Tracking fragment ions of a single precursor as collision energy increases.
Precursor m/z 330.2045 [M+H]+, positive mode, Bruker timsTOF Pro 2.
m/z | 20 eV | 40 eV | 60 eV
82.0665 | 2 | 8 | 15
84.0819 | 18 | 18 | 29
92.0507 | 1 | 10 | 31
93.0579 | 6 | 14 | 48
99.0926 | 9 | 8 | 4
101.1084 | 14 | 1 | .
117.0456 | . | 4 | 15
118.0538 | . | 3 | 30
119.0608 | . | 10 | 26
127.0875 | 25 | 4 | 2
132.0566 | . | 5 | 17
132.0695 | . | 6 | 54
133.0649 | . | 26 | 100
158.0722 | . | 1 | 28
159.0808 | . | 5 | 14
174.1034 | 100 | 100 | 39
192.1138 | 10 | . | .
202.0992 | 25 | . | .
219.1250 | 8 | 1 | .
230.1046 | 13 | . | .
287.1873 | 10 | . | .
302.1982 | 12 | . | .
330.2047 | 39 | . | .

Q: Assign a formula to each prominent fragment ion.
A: 230.1046 C11H12N5O+; 133.0649 C9H9O+; 127.0875 C6H11N2O+; 119.0608 C7H7N2+; 101.1084 C5H13N2+; 93.0579 C6H7N+; 92.0507 C6H6N+; 84.0819 C5H10N+
Q: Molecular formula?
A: C16H23N7O
Q: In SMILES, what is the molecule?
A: CCC(Nc1nnnn1-c1ccccc1)C(=O)N1CCCC(N)C1
